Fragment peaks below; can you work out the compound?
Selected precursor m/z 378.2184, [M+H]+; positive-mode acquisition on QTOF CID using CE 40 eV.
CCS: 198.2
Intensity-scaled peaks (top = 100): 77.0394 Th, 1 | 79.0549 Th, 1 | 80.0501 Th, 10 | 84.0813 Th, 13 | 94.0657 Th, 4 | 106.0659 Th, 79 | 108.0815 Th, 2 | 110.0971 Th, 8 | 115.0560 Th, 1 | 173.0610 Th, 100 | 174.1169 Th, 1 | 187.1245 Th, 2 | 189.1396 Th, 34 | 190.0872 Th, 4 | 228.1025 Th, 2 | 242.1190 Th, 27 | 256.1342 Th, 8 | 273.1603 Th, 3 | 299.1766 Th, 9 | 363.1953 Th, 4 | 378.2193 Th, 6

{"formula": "C23H27N3O2", "groups": "amide, tertiary amine, benzene ring, pyridine, piperidine, furan", "smiles": "Cc1c(C(=O)NC2CCN(C(C)c3ccncc3)CC2)oc2c(C)cccc12"}
